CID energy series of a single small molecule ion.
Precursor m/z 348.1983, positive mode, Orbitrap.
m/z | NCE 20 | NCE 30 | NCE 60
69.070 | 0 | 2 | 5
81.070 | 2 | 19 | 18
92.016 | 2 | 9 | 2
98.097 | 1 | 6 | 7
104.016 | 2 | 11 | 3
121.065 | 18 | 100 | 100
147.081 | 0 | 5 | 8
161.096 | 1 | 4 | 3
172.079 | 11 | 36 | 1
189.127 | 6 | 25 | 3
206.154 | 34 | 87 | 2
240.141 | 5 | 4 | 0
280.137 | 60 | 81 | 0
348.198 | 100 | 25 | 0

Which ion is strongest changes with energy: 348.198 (C20H30NO2S+) at the low end, 121.065 (C8H9O+) at the high end.
Anyone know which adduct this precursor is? [M+H]+
Fragment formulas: 280.137 C15H22NO2S+, 206.154 C13H20NO+, 189.127 C13H17O+, 172.079 C8H14NOS+, 121.065 C8H9O+, 104.016 C3H6NOS+, 81.070 C6H9+
Neutral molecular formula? C20H29NO2S
Can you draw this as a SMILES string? COc1ccc(C2CCCCN(C(=O)CSC3CCCC3)C2)cc1
